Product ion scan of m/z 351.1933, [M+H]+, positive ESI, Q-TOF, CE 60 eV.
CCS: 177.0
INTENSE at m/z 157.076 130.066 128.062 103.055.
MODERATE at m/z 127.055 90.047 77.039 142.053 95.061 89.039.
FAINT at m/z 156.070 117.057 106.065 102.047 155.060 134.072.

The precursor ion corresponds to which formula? C19H23N6O+
Diagnostic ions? 77.039 = phenyl
Chemical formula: C19H22N6O
DBE: 12
Output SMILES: Cn1nccc1C1NC(=O)CCC1NCc1ccc(-n2cccn2)cc1
